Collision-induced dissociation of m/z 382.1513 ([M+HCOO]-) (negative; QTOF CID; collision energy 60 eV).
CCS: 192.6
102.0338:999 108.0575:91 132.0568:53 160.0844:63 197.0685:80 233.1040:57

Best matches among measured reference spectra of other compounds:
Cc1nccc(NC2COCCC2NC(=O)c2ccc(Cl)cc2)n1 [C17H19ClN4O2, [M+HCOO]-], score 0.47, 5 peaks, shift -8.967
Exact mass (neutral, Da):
337.1539
Formula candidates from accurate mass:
C15H23ClF3N3 (-0.5 ppm), C18H19N5O2 (-2.3 ppm), C21H23NOS (+9.1 ppm); 37 CHNOPSFCl formulas within 10 ppm
Assigned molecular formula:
C18H19N5O2
Loss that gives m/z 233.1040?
C8H7NO2
Annotated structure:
c1cnc(C)nc1NC1COCCC1NC(=O)c1ccc(C#N)cc1
Library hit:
4-cyano-N-[(3S,4S)-3-[(2-methylpyrimidin-4-yl)amino]oxan-4-yl]benzamide
